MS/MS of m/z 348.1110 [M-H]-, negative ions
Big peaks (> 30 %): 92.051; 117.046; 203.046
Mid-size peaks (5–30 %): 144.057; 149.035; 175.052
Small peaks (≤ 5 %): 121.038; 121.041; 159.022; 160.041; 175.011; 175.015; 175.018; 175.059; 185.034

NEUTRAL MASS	349.1175
FORMULA	C18H15N5O3
SMILES	N1C(=O)C(C)Oc2ccc(NC(=O)c3cnn(-c4ccccc4)n3)cc21
NAME	N-(2-methyl-3-oxo-3,4-dihydro-2H-1,4-benzoxazin-6-yl)-2-phenyl-2H-1,2,3-triazole-4-carboxamide
INSTRUMENT	Bruker timsTOF Pro 2
COLLISION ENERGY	40 eV
CCS	191.6
